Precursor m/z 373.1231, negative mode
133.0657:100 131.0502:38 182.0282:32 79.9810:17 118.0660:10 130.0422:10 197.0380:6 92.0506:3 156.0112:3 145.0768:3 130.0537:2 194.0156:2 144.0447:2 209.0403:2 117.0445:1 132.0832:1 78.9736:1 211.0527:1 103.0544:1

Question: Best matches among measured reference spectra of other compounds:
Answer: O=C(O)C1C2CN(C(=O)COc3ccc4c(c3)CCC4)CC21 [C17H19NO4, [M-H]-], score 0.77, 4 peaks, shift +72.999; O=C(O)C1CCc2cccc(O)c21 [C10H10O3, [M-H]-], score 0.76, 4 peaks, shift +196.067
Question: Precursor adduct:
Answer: [M-H]-
Question: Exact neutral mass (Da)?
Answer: 374.1300
Question: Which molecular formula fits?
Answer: C19H22N2O4S
Question: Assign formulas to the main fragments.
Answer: 197.0380 C8H9N2O2S-, 182.0282 C8H8NO2S-, 133.0657 C9H9O-, 131.0502 C9H7O-, 130.0422 C9H6O-, 118.0660 C8H8N-, 79.9810 H2NO2S-
Question: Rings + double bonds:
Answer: 10
Question: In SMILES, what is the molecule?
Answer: CC(NC(=O)COc1ccc2c(c1)CCC2)c1cccc(S(N)(=O)=O)c1
Question: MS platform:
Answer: Bruker timsTOF Pro 2
Question: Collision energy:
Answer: 60 eV
Question: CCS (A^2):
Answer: 185.2
